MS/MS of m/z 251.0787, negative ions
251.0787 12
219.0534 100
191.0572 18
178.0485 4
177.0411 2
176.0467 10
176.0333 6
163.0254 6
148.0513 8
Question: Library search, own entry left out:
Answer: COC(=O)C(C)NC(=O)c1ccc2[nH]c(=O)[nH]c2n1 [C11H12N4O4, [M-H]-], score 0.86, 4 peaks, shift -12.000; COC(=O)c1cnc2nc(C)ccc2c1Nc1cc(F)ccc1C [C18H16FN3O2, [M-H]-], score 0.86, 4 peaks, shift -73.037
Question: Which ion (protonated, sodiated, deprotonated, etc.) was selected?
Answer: [M-H]-
Question: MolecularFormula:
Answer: C10H12N4O4
Question: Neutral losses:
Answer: CH4O (methanol) to 219.0534
Question: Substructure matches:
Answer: ester, methoxy, imidazole, pyrimidine
Question: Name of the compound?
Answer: methyl 3-(3-methyl-2,6-dioxo-2,3,6,7-tetrahydro-1H-purin-8-yl)propanoate
Question: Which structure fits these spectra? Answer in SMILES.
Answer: [nH]1c(=O)c2[nH]c(CCC(=O)OC)nc2n(C)c1=O
Question: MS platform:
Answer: Bruker timsTOF Pro 2
Question: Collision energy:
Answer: 20/40/60 eV combined
Question: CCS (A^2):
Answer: 157.1
